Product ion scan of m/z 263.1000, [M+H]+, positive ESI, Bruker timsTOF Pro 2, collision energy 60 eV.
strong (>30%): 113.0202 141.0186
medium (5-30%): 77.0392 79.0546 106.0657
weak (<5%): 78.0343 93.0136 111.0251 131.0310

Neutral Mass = 262.0918
Precursor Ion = C14H13F2N2O+
Formula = C14H12F2N2O
Groups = amide, benzene ring, pyridine, aryl fluoride
Smiles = Cc1cccnc1CNC(=O)c1cc(F)ccc1F
